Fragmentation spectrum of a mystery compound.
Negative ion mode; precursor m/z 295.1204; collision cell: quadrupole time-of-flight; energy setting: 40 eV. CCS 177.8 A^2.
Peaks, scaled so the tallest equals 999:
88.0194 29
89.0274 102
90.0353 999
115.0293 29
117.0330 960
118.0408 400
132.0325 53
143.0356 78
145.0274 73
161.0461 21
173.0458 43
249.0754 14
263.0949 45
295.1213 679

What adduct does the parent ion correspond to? [M-H]-
exact_mass_neutral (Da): 296.1273
What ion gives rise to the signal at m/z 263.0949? C15H11N4O-
Composition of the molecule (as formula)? C16H16N4O2
Rings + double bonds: 11
Enter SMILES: COCc1ccccc1CNC(=O)c1ccc2[nH]nnc2c1
